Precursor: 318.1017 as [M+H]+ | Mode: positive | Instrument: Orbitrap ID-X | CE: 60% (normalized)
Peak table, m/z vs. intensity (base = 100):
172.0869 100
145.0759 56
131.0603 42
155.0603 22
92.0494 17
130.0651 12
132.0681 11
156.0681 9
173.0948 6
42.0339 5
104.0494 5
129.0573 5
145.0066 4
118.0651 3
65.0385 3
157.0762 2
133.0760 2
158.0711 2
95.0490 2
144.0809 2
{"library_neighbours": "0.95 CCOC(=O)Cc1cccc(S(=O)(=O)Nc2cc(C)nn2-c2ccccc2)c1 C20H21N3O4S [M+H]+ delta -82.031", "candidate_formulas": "C14H15N5O2S (-0.7 ppm), C22H11N3 (-2.8 ppm), C13H19NO6S (+3.5 ppm), C11H21F2NO3S2 (+4.2 ppm), C15H16N3O3P (+4.7 ppm); 27 CHNOPSFCl formulas within 5 ppm", "formula": "C14H15N5O2S", "smiles": "Cc1cc(NS(=O)(=O)c2cnn(C)c2)n(-c2ccccc2)n1"}
